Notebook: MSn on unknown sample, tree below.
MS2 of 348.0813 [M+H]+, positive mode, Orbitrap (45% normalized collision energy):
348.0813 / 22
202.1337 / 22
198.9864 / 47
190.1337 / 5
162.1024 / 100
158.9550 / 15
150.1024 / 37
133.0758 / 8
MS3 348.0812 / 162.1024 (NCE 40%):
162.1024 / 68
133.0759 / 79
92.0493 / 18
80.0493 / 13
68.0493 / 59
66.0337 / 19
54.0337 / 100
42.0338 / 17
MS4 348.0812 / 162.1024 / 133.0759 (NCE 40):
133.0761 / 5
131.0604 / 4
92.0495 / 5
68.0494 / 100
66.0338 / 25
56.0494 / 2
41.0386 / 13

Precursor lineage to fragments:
C15H19BrN5+, minus C6H7BrN2 gives C9H12N3+, minus CH3N gives C8H9N2+
formula: C15H18BrN5
smiles: Cc1cc(N2CC(Cn3cc(Br)cn3)C2)nc(C2CC2)n1
name: 4-{3-[(4-bromo-1H-pyrazol-1-yl)methyl]azetidin-1-yl}-2-cyclopropyl-6-methylpyrimidine
